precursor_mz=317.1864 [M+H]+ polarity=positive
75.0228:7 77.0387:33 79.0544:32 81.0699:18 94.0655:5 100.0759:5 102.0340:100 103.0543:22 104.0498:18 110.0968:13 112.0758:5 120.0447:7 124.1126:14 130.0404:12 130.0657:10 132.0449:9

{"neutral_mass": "316.1787", "formula": "C18H24N2O3", "smiles": "N#Cc1ccc(OCC(O)CN2CCOCC3(CCC3)C2)cc1", "instrument": "Bruker timsTOF Pro 2", "collision_energy": "60 eV", "ccs": "182.1"}
